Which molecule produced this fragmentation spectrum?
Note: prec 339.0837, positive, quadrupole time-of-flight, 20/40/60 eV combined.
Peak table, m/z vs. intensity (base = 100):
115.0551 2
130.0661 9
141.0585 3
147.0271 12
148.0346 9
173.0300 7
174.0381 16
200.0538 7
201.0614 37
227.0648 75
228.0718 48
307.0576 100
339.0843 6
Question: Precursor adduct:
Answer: [M+H]+
Question: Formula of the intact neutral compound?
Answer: C15H18N2O3S2
Question: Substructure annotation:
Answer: methoxy; aniline nitrogen; sulfonamide; benzene ring; thiazole
Question: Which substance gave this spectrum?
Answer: 1-methanesulfonyl-5-[2-(1-methoxyethyl)-1,3-thiazol-4-yl]-2,3-dihydro-1H-indole
Question: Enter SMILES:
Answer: COC(C)c1nc(-c2ccc3c(c2)CCN3S(C)(=O)=O)cs1
